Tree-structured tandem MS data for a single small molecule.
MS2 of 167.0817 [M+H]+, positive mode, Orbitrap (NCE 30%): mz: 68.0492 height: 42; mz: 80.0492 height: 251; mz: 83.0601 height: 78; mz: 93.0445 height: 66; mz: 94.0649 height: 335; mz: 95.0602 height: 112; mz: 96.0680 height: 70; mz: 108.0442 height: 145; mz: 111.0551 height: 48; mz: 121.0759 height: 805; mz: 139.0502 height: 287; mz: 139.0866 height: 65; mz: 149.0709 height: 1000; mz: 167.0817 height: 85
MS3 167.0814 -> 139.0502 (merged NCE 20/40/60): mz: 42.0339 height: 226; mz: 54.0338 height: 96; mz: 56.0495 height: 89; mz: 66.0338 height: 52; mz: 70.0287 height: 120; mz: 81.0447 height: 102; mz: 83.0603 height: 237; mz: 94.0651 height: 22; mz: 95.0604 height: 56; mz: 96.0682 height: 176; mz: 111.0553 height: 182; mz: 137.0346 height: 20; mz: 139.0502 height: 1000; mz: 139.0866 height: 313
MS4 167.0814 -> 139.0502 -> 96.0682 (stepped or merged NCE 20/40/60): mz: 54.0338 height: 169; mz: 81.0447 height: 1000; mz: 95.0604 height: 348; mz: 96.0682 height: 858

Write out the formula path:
C8H11N2O2+ -(C2H4)-> C6H7N2O2+
FORMULA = C8H10N2O2
SMILES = Cn1cc(C(=O)O)c(C2CC2)n1
